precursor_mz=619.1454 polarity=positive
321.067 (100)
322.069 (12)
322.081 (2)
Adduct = [2M+Na]+
Formula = C16H14N2O2S
Fragments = 321.067 C16H14N2NaO2S+
Instrument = Bruker timsTOF Pro 2
Collision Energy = 60 eV
Ccs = 225.9
